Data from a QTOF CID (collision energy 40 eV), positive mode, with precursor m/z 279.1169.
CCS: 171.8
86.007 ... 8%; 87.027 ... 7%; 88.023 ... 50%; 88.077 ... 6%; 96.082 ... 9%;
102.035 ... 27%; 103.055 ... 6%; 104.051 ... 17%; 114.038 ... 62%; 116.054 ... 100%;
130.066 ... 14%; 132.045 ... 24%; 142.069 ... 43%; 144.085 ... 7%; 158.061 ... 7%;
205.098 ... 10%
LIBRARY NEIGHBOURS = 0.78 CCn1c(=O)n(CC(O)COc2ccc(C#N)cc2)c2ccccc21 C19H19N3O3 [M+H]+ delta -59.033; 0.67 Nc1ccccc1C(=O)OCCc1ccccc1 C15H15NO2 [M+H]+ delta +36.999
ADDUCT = [M+H]+
FORMULA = C14H18N2O2S
PRECURSOR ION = C14H19N2O2S+
FRAGMENTS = 142.069 C7H12NS+; 132.045 C8H6NO+; 130.066 C9H8N+; 116.054 C5H10NS+; 114.038 C5H8NS+; 104.051 C7H6N+; 102.035 C7H4N+; 88.023 C3H6NS+
SMILES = N#Cc1ccc(OCC(O)CN2CCSCC2)cc1
